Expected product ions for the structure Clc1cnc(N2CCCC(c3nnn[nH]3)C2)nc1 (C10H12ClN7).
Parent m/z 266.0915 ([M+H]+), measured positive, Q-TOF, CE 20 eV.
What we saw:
97.077 51
109.077 37
130.018 93 C4H5ClN3+
142.018 212 C5H5ClN3+
156.033 472 C6H7ClN3+
157.030 60
168.033 271 C7H7ClN3+
182.048 184 C8H9ClN3+
193.029 170
196.064 551 C9H11ClN3+
209.062 126
210.077 166
211.075 119
221.060 690
238.086 275
266.092 999 C10H13ClN7+
Ion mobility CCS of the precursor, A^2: 154.6
